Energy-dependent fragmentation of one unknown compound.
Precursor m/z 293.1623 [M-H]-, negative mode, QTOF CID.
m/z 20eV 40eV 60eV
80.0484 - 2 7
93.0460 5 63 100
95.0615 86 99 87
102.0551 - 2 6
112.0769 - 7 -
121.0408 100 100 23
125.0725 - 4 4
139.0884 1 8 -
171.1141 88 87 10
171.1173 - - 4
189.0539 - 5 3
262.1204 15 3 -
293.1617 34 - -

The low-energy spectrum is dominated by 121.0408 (C6H5N2O-), the high-energy spectrum by 93.0460 (C5H5N2-).
{"formula": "C14H22N4O3", "smiles": "CNC(=O)C1(COC)CCCN1C(=O)Cc1cc(C)[nH]n1"}
